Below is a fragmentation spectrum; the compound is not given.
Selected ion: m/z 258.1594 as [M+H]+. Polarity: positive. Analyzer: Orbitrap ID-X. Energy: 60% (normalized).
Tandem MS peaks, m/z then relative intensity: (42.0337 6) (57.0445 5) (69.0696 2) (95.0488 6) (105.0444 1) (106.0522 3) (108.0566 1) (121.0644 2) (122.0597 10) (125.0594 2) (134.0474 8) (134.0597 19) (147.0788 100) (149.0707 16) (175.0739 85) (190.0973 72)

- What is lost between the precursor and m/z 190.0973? C5H8
- Formula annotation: C15H19N3O
- SMILES: COc1ccc(-c2nc(C)nn2C2CCCC2)cc1
